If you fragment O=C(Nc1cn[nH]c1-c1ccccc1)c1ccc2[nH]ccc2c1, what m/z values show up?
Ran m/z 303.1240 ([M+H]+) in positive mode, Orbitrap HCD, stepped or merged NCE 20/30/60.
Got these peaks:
high [over 30%]: 134.0598 144.0442 303.1238
mid [5 to 30%]: 116.0493 118.0649 144.0554 186.0661
low [up to 5%]: 91.0539
